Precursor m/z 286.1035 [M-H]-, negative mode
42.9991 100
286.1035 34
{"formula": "C18H14BNO2", "precursor_ion": "C18H13BNO2-", "groups": "benzene ring, indole", "smiles": "OB(O)c1ccc(-n2c3ccccc3c3ccccc32)cc1", "instrument": "Orbitrap ID-X", "collision_energy": "NCE 20"}
